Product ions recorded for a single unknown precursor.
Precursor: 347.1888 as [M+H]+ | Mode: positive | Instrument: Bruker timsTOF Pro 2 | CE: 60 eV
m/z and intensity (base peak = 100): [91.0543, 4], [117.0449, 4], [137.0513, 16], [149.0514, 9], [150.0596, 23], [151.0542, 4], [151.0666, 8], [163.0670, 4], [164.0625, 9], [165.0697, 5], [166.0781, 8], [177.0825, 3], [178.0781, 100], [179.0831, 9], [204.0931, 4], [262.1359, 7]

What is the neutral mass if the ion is [M+H]+? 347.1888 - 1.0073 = 346.1815 Da.
Elemental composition C18H23FN4O2 (+2.9 ppm, RDBE 9), picked from 42 formulas within 10 ppm.
Working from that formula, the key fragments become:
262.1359 C14H17FN3O+, loss of C4H7NO
178.0781 C9H9FN3+, loss of C9H15NO2
166.0781 C8H9FN3+, loss of C10H15NO2
164.0625 C8H7FN3+, loss of C10H17NO2
150.0596 C8H7FN2+, loss of C10H17N2O2
149.0514 C8H6FN2+, loss of C10H18N2O2
137.0513 C7H6FN2+, loss of C11H18N2O2
Correct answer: Cn1c(N2CCC(C3OCCC3C(N)=O)CC2)nc2c(F)cccc21 with formula C18H23FN4O2
